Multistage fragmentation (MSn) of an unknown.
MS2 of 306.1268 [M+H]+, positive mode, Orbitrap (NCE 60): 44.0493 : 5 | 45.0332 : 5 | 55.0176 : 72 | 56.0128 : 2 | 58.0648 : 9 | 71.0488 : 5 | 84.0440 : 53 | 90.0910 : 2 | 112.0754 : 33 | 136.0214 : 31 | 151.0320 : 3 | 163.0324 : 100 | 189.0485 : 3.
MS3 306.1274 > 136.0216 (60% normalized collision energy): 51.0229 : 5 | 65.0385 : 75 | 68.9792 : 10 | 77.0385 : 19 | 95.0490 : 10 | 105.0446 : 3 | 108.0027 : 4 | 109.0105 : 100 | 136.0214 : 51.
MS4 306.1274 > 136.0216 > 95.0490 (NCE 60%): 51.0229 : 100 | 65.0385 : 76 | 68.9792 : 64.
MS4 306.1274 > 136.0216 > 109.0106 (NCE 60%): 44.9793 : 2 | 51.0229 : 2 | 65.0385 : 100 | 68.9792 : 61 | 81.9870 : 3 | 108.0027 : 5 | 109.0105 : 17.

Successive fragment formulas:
C15H20N3O2S+ -(C8H14N2O2)-> C7H6NS+ -(CHN)-> C6H5S+
FORMULA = C15H19N3O2S
SMILES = COCCCNC(=O)C1CN(c2nc3ccccc3s2)C1
